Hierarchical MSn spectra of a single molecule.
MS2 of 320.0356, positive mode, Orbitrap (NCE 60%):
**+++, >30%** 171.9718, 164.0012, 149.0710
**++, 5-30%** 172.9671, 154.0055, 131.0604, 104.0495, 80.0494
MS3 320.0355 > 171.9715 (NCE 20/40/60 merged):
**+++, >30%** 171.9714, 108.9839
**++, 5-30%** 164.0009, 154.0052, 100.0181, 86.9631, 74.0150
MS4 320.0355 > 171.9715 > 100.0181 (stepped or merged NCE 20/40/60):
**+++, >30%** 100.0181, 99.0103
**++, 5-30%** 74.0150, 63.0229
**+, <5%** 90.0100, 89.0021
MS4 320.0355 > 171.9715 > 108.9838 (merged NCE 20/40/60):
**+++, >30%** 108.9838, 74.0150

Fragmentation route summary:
C15H12Cl2N3O+ -(C8H8N2O)-> C7H4Cl2N+ -(Cl2H2)-> C7H2N+
C15H12Cl2N3O+ -(C8H8N2O)-> C7H4Cl2N+ -(CH2ClN)-> C6H2Cl+
Question: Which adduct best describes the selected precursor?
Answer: [M+H]+
Question: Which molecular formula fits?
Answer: C15H11Cl2N3O
Question: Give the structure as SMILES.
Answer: Cc1cc(C)n(N=Cc2c(Cl)cccc2Cl)c(=O)c1C#N
Question: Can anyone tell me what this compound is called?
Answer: 1-[(2,6-dichlorobenzylidene)amino]-4,6-dimethyl-2-oxo-1,2-dihydropyridine-3-carbonitrile
